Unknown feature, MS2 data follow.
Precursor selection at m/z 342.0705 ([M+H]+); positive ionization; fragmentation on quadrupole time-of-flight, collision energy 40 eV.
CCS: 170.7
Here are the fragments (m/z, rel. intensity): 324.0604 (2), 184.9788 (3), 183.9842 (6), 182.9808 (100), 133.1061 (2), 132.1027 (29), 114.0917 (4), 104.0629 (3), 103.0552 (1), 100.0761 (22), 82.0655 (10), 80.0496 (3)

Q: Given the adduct [M+H]+, what is the neutral mass? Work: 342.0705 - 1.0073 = 341.0632 Da.
Allowing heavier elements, C15H20BrNO3 fits at +1.7 ppm (RDBE 6).
MS2 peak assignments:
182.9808 C8H8Br+, loss of C7H13NO3
132.1027 C6H14NO2+, loss of C9H7BrO
114.0917 C6H12NO+, loss of C9H9BrO2
100.0761 C5H10NO+, loss of C10H11BrO2
82.0655 C5H8N+, loss of C10H13BrO3
Observed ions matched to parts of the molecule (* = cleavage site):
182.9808 *Cc1ccc(Br)cc1C
132.1027 *N1CC(OC)CC1CO
114.0917 *CC1CC(OC)CN1*
Answer: C15H20BrNO3, COC1CC(CO)N(C(=O)Cc2ccc(Br)cc2C)C1
